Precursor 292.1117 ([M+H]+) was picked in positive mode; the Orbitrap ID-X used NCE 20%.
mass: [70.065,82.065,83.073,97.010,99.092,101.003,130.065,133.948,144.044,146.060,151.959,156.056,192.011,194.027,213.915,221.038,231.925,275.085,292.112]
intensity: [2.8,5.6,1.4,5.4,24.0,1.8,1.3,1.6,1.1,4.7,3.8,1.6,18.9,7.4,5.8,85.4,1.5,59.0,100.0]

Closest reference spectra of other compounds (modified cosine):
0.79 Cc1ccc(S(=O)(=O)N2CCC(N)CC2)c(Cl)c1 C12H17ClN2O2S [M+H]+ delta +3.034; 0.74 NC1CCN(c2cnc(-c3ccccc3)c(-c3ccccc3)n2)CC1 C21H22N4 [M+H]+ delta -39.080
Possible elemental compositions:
C14H17N3O2S (+0.9 ppm), C13H19ClFNO3 (+2.3 ppm), C11H15F6NO (-4.7 ppm), C12H22NO3PS (-4.7 ppm); 18 CHNOPSFCl formulas within 5 ppm
Molecular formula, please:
C14H17N3O2S
Candidate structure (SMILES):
NC1CCN(S(=O)(=O)c2cccc3cnccc23)CC1
